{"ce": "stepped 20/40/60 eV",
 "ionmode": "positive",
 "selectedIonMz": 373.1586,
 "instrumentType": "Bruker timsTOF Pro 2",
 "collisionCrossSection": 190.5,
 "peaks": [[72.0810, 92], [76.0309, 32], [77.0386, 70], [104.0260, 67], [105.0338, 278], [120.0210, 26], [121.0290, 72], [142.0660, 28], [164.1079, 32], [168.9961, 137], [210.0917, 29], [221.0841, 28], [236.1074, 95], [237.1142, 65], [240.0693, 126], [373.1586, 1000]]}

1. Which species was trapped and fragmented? [M+H]+
2. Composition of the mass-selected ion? C20H25N2O3S+
3. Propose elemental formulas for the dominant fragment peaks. 240.0693 C11H14NO3S+, 236.1074 C16H14NO+, 168.9961 C7H5O3S+, 105.0338 C7H5O+, 72.0810 C4H10N+
4. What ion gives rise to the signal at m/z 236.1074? C16H14NO+
5. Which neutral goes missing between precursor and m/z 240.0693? C9H11N
6. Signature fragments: 105.0338 = benzoyl; 77.0386 = phenyl
7. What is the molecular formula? C20H24N2O3S
8. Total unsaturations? 10
9. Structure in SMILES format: CCN(CC)S(=O)(=O)c1cccc(C(=O)N2CCc3ccccc3C2)c1
